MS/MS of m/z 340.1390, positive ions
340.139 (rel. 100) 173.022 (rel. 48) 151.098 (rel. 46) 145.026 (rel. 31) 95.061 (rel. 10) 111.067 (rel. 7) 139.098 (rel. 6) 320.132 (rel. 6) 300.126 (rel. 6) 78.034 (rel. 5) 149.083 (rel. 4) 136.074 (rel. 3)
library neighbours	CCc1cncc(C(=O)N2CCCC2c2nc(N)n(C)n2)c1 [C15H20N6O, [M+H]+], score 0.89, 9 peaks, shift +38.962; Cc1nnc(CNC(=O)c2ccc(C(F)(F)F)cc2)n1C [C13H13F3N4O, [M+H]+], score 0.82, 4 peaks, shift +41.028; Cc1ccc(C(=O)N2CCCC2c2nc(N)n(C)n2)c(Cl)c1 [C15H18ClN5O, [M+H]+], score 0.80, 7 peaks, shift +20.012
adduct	[M+H]+
formula	C15H16F3N5O
rdbe	9
smiles	Cn1nc(C2CCCN2C(=O)c2ccc(F)c(C(F)F)c2)nc1N
instrument	Bruker timsTOF Pro 2
collision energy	stepped 20/40/60 eV
